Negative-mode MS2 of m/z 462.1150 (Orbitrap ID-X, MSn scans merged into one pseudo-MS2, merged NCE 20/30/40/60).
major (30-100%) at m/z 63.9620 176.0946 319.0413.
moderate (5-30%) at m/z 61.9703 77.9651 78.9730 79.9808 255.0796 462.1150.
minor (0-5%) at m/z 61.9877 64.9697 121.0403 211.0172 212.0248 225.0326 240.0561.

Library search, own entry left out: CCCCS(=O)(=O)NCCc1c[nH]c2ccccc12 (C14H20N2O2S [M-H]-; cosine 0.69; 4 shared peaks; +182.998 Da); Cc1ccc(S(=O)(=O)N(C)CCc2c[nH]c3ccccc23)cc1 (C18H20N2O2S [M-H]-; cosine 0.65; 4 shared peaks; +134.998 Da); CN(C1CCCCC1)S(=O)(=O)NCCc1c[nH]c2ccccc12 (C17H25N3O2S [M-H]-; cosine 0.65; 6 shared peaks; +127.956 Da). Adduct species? [M-H]-. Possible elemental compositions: C18H24Cl2F5N3O (+1.3 ppm), C21H25N3O5S2 (-2.8 ppm), C16H20ClF6N5O2 (+2.8 ppm), C21H17N7O6 (-3.8 ppm), C16H28ClF6NOS2 (+3.8 ppm); 152 CHNOPSFCl formulas within 5 ppm. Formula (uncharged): C21H25N3O5S2. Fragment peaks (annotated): 319.0413 C11H15N2O5S2-; 79.9808 H2NO2S-; 63.9620 O2S-. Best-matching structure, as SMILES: COc1ccc(N2CCCCS2(=O)=O)cc1S(=O)(=O)NCCc1c[nH]c2ccccc12.
